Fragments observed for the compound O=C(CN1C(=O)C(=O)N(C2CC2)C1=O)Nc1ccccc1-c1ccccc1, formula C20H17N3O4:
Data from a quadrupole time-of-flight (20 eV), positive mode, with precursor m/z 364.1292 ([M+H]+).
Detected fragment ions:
139.051; 25 C6H7N2O2+
167.046; 100 C7H7N2O3+
170.097; 81 C12H12N+
182.097; 8 C13H12N+
192.080; 3 C14H10N+
195.040; 5 C8H7N2O4+
235.086; 11 C15H11N2O+
253.097; 5 C15H13N2O2+
346.119; 71 C20H16N3O3+
364.129; 88 C20H18N3O4+
